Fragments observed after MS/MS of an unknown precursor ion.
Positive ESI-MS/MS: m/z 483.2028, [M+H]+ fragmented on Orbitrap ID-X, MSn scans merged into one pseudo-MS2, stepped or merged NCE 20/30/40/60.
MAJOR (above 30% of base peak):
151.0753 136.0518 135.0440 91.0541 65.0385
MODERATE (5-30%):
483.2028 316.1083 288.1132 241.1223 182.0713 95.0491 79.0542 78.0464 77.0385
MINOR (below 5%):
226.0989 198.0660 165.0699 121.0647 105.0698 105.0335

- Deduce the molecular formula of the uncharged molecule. C28H26N4O4
- Please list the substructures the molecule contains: amide, methoxy, benzene ring, indole, pyrimidine
- Canonical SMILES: COc1cccc(CNC(=O)Cn2c3ccccc3c3ncn(Cc4ccccc4)c(=O)c32)c1OC
